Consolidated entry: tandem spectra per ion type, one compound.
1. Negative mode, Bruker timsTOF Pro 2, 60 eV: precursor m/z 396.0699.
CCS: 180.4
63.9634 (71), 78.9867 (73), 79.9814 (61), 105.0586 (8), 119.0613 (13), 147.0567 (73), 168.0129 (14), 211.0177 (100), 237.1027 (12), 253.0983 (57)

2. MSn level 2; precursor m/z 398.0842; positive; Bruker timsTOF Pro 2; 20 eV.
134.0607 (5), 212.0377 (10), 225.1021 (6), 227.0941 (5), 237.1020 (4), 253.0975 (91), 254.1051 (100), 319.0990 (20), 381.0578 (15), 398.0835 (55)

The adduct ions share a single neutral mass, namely 397.0772 from 396.0699 as [M-H]-, 397.0769 from 398.0842 as [M+H]+.
Formula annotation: C16H19N3O5S2
Fragment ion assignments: from the [M-H]- precursor, 211.0177 C8H7N2O3S-; 147.0567 C8H7N2O-; 79.9814 H2NO2S-; 78.9867 CH3O2S-; 63.9634 O2S-
2D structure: Cc1ccc(C(=O)Nc2ccc(C)c(S(N)(=O)=O)c2)cc1NS(C)(=O)=O
